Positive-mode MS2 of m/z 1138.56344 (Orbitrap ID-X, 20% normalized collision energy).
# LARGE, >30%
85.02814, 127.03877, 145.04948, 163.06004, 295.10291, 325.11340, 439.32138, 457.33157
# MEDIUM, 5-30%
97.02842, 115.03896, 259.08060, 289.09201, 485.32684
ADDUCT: [M+NH4]+
FORMULA: C53H84O25
RDBE: 12
NP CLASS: Terpenoids; Triterpenoids
SMILES: CC1(C)CCC2(C(=O)OC3OC(COC4OC(CO)C(O)C(O)C4O)C(O)C(OC4OC(CO)C(O)C(O)C4O)C3O)C(O)CC3(C)C(=CCC4C5(C)CCC(OC6OCC(O)C(O)C6O)C(C)(C(=O)O)C5CCC43C)C2C1
NAME: Saponarioside G
